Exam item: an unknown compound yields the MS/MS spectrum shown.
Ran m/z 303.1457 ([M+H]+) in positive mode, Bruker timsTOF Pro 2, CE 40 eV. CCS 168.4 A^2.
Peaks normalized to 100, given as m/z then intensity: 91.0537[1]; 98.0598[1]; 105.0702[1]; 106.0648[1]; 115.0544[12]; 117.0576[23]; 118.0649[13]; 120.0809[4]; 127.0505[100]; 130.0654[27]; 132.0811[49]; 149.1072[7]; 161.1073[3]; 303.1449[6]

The [M+H]+ assignment implies a neutral mass of 303.1457 - 1.0073 = 302.1384 Da.
For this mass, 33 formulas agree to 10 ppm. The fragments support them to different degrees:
C15H18N4O3 +1.8 ppm, 100%
C12H19FN4O4 -2.0 ppm, 84%
C13H23N2O4P -3.7 ppm, 84%
C10H19ClN8O +4.6 ppm, 84%
C9H19N8O2P +5.2 ppm, 100%
Result: C15H18N4O3 (+1.8 ppm, RDBE 9). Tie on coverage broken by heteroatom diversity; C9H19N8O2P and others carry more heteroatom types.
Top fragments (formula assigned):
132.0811 C9H10N+, loss of C6H9N3O3
130.0654 C9H8N+, loss of C6H11N3O3
127.0505 C5H7N2O2+, loss of C10H12N2O
118.0649 C8H8N+, loss of C7H11N3O3
117.0576 C8H7N+, loss of C7H12N3O3
We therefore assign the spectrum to CN1C(=O)CN(CC(=O)N2CCCC2c2cccnc2)C1=O, a compound of formula C15H18N4O3.
